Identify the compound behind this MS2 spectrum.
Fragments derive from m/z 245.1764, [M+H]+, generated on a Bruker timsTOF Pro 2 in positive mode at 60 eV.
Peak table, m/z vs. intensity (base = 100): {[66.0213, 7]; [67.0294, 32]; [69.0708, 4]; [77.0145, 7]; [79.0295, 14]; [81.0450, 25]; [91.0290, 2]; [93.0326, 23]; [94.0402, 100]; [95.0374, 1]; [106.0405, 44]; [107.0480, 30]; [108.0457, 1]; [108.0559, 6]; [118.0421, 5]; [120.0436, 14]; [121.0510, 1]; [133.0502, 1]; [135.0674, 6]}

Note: [M+H]+ assumed; M = 245.1764 - 1.0073 = 244.1691 Da.
Entry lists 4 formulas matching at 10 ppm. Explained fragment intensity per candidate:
C14H20N4 +1.3 ppm, 98%
C11H21FN4O -3.3 ppm, 25%
C13H24O4 +6.8 ppm, 8%
best_formula=C14H20N4 ppm_error=+1.3 rdbe=7
The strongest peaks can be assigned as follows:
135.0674 C6H7N4+, loss of C8H14
120.0436 C5H4N4+, loss of C9H17
118.0421 C6H4N3+, loss of C8H17N
108.0559 C5H6N3+, loss of C9H15N
107.0480 C5H5N3+, loss of C9H16N
106.0405 C5H4N3+, loss of C9H17N
81.0450 C4H5N2+, loss of C10H16N2
79.0295 C4H3N2+, loss of C10H18N2
77.0145 C4HN2+, loss of C10H20N2
Substructure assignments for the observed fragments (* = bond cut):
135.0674 *N(C)c1cnc(C#N)cn1
120.0436 *N(*)c1cnc(C#N)cn1
108.0559 *c1cnc(N(*)C)cn1
107.0480 *c1cnc(N(*)C)cn1
Conclusion: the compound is CN(c1cnc(C#N)cn1)C1CCCCCCC1, formula C14H20N4.
